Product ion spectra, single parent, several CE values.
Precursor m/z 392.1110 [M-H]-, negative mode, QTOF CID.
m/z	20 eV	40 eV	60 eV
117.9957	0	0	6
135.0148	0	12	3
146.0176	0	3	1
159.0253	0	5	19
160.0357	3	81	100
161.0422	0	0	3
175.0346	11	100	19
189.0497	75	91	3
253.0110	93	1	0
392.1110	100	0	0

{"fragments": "253.0110 C10H9N2O2S2-, 175.0346 C9H7N2S-", "formula": "C18H23N3O3S2", "smiles": "S(=O)(=O)(CC(=O)NC1CCCCC1C)Cc1nnc(-c2ccccc2)s1"}
